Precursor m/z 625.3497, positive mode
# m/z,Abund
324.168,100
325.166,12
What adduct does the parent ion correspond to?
[2M+Na]+
What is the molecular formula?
C17H23N3O2
Can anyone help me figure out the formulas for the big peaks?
324.168 C17H23N3NaO2+
How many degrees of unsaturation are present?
8
Instrument:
Bruker timsTOF Pro 2
CE:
20/40/60 eV combined
Collision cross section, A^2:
248.1
